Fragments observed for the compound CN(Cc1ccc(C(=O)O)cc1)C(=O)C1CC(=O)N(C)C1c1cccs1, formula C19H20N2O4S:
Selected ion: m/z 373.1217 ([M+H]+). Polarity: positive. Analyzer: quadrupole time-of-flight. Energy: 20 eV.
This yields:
Peak m/z,Abundance
126.0381,0.36
135.0449,0.17
180.0481,0.12
208.0434,1.00
260.0741,0.06
342.0806,0.10
355.1120,0.23
373.1226,0.16
CCS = 206.8
